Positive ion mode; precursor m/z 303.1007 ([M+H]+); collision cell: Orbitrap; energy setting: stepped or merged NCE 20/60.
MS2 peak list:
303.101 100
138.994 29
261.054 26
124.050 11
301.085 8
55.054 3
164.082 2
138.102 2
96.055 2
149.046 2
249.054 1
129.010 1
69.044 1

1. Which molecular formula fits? C15H15ClN4O
2. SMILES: O=C(Nc1cnc(N2CCCC2)nc1)c1cccc(Cl)c1
3. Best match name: 3-CHLORO-N-[2-(PYRROLIDIN-1-YL)PYRIMIDIN-5-YL]BENZAMIDE
